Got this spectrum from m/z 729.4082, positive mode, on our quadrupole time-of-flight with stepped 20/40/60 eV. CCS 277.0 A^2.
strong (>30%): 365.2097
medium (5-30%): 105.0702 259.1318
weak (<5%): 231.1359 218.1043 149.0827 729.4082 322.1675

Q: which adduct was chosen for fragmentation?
[2M+H]+
What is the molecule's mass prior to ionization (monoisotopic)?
364.2012
Q: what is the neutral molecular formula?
C20H24N6O
Which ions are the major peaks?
365.2097 C20H25N6O+; 259.1318 C12H15N6O+; 105.0702 C8H9+
Groups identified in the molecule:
amide; tertiary amine; benzene ring; piperazine; pyrimidine
What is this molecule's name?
1-{5,7-dimethyl-[1,2,4]triazolo[1,5-a]pyrimidine-2-carbonyl}-4-[(3-methylphenyl)methyl]piperazine
Assigned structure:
Cc1cccc(CN2CCN(C(=O)c3nc4nc(C)cc(C)n4n3)CC2)c1
